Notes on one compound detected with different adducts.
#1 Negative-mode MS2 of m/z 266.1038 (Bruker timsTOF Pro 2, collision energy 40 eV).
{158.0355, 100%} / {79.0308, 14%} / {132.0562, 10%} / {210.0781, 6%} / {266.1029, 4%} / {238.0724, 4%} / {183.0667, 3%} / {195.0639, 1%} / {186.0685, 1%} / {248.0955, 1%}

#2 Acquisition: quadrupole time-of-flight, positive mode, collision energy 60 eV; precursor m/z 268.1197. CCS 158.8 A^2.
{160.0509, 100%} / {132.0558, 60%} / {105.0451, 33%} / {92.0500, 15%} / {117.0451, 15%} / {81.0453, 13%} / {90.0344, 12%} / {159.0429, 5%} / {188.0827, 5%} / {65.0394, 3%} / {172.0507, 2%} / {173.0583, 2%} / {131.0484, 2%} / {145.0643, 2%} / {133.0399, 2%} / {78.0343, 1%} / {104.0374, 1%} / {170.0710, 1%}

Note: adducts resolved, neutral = 267.1111 from 266.1038 as [M-H]-, 267.1124 from 268.1197 as [M+H]+.
From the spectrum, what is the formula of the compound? C14H13N5O. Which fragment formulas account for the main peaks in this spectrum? from the [M+H]+ precursor, 160.0509 C8H6N3O+, 159.0429 C8H5N3O+, 132.0558 C7H6N3+, 117.0451 C7H5N2+, 81.0453 C4H5N2+. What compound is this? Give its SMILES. CCn1c(NC(=O)c2ccncn2)nc2ccccc21. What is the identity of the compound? N-(1-ethyl-1H-1,3-benzodiazol-2-yl)pyrimidine-4-carboxamide.
